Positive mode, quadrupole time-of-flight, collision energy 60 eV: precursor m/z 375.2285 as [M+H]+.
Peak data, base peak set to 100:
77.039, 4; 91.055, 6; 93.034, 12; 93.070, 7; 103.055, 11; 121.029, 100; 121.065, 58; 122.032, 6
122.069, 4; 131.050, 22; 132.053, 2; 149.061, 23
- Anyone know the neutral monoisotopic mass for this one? 374.2206
- m/z 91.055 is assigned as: C7H7+
- What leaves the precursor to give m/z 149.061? C12H22N2O2
- Do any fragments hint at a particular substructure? 77.039 = phenyl
- Which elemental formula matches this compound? C21H30N2O4
- What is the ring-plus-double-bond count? 8
- Which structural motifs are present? amide; methoxy; benzene ring; pyrrolidine
- Deduced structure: CCOc1ccccc1C(=O)N1CCCC1C(=O)N1CCCC(OC)CC1
